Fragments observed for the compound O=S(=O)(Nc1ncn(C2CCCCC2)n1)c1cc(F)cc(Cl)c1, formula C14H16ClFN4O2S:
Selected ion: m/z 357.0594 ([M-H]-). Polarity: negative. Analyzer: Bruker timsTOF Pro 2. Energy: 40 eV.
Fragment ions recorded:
192.953 100 C6H3ClFO2S-
210.011 57
128.991 41 C6H3ClF-
357.059 27 C14H15ClFN4O2S-
274.981 19 C8H5ClFN4O2S-
174.035 11
273.973 8
209.002 5
237.997 4
144.987 4
165.114 2 C8H13N4-
CCS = 190.9
